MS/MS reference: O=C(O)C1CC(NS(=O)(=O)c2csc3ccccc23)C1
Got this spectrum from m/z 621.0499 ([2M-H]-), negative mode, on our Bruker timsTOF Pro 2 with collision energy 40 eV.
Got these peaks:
[133.011, 29] = C8H5S-;[196.974, 100] = C8H5O2S2-;[211.985, 18] = C8H6NO2S2-;[310.022, 71] = C13H12NO4S2-
CCS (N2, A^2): 228.5
